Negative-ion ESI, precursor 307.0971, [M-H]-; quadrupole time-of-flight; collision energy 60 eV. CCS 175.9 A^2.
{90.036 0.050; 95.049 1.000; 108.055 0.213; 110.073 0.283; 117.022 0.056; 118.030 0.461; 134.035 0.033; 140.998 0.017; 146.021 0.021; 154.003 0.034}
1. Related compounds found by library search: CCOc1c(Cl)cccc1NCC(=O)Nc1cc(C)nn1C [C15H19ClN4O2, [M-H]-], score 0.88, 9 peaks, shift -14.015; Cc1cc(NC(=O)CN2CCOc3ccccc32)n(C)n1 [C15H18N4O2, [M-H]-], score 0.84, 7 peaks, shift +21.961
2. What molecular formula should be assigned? C14H17ClN4O2
3. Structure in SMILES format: COc1c(Cl)cccc1NCC(=O)Nc1cc(C)nn1C
4. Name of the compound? 2-[(3-chloro-2-methoxyphenyl)amino]-N-(1,3-dimethyl-1H-pyrazol-5-yl)acetamide
